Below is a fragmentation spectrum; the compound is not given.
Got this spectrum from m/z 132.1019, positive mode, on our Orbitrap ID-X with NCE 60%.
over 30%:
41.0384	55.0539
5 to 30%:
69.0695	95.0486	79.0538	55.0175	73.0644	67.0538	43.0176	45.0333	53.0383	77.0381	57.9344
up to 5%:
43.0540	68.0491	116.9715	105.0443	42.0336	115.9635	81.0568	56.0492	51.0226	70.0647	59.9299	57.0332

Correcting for [M+H]+, the parent compound comes out at 132.1019 - 1.0073 = 131.0946 Da.
Formula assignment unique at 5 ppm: C6H13NO2 (err 0.0 ppm, RDBE 1).
Peak-by-peak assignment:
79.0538 C6H7+, loss of H7NO2
73.0644 C4H9O+, loss of C2H5NO
69.0695 C5H9+, loss of CH5NO2
67.0538 C5H7+, loss of CH7NO2
55.0539 C4H7+, loss of C2H7NO2
55.0175 C3H3O+, loss of C3H11NO
45.0333 C2H5O+, loss of C4H9NO
43.0176 C2H3O+, loss of C4H11NO
41.0384 C3H5+, loss of C3H9NO2
The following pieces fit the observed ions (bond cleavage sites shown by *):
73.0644 *CCCC(*)=O
69.0695 *CCCCC*
67.0538 *CCCCC*
55.0175 *CCC(*)=O
Solution: 6-aminohexanoic acid (C6H13NO2), SMILES NCCCCCC(=O)O.
Superclass/class: Fatty Acyls / Fatty acids and conjugates
